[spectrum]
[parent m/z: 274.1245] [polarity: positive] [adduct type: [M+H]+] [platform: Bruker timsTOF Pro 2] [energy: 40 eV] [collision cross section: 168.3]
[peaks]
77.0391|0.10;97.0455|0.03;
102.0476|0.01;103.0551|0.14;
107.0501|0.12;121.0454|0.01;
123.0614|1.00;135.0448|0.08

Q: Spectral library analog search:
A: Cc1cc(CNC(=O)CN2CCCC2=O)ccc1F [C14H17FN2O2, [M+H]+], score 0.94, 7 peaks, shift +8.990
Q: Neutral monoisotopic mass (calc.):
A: 273.1165
Q: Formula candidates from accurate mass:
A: C16H16FNO2 (+2.6 ppm), C8H21ClFN5S (-6.6 ppm), C11H16F5NO (+7.4 ppm), C9H21F2N3S2 (+10.0 ppm); 21 CHNOPSFCl formulas within 10 ppm
Q: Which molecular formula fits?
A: C16H16FNO2
Q: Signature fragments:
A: 77.0391 = phenyl
Q: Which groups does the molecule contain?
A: carboxylic acid; secondary amine; benzene ring; aryl fluoride
Q: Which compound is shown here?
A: 4-({[(2-fluoro-5-methylphenyl)methyl]amino}methyl)benzoic acid
Q: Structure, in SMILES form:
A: c1(C(=O)O)ccc(CNCc2cc(C)ccc2F)cc1
